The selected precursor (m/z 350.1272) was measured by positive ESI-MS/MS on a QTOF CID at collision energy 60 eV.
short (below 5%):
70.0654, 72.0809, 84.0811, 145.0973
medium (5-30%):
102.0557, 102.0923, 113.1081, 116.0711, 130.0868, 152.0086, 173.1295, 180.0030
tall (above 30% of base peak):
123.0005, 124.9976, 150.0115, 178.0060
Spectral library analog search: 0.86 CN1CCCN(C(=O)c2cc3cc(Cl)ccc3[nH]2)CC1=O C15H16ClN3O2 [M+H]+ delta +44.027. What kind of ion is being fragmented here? [M+H]+. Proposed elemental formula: C17H20ClN3O3. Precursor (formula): C17H21ClN3O3+. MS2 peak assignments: 178.0060 C9H5ClNO+, 150.0115 C8H5ClN+, 116.0711 C5H10NO2+, 113.1081 C6H13N2+, 102.0923 C5H12NO+. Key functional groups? ester, amide, methoxy, tertiary amine, benzene ring, indole, aryl chloride. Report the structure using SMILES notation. COC(=O)CN1CCCN(C(=O)c2cc3ccc(Cl)cc3[nH]2)CC1.
